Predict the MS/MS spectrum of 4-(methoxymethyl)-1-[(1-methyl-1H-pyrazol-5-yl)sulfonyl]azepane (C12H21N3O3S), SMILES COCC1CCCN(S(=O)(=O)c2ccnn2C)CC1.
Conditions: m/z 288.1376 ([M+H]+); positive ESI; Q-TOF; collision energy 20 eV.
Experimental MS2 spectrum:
| m/z | rel. int. | ion |
|---|---|---|
| 82.0657 | 6 | C5H8N+ |
| 83.0730 | 3 | C5H9N+ |
| 110.0969 | 8 | C7H12N+ |
| 111.1046 | 40 | C7H13N+ |
| 145.0070 | 7 | C4H5N2O2S+ |
| 174.0338 | 2 | C5H8N3O2S+ |
| 188.0493 | 12 | C6H10N3O2S+ |
| 256.1119 | 100 | C11H18N3O2S+ |
| 288.1383 | 6 | C12H22N3O3S+ |
Ion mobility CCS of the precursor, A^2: 166.8
